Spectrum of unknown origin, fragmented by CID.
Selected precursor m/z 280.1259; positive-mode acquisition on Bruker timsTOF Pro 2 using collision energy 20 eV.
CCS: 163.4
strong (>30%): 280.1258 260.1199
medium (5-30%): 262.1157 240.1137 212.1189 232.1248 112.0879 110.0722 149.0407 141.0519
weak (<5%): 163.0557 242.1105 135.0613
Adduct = [M+H]+
Formula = C14H15F2N3O
Smiles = Cc1n[nH]c(NC(=O)Cc2cccc(C(F)F)c2)c1C
